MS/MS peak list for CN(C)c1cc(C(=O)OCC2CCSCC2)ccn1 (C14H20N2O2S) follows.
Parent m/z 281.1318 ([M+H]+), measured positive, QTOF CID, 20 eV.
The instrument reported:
> 115.058, 100 = C6H11S+
> 281.132, 33 = C14H21N2O2S+
> 167.082, 20 = C8H11N2O2+
> 123.092, 6 = C7H11N2+
